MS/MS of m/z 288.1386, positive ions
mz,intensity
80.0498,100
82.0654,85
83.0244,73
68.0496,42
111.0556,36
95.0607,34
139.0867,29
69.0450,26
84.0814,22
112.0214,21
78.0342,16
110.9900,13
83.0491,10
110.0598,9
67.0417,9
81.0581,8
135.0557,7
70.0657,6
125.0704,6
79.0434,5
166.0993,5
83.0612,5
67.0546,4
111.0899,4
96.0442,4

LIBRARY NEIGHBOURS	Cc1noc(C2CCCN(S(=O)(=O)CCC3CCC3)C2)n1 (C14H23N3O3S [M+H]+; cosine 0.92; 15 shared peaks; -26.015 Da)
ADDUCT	[M+H]+
CANDIDATE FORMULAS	C17H18FNO2 (-2.9 ppm), C12H21N3O3S (+3.3 ppm), C14H22ClNO3 (+8.7 ppm); 26 CHNOPSFCl formulas within 10 ppm
FORMULA	C12H21N3O3S
FRAGMENTS	111.0556 C5H7N2O+, 83.0244 C3H3N2O+, 82.0654 C5H8N+, 80.0498 C5H6N+, 68.0496 C4H6N+
SMILES	CCCCS(=O)(=O)N1CCCC(c2nc(C)no2)C1
NAME	1-(butane-1-sulfonyl)-3-(3-methyl-1,2,4-oxadiazol-5-yl)piperidine
INSTRUMENT	Bruker timsTOF Pro 2
COLLISION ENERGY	60 eV
CCS	161.5
